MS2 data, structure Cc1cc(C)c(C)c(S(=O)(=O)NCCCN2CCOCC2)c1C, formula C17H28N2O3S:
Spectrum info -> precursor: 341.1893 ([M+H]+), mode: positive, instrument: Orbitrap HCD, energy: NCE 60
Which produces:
91.0538 6
100.0753 32 C5H10NO+
105.0695 19
128.1069 6 C7H14NO+
133.1008 100 C10H13+
151.1113 10
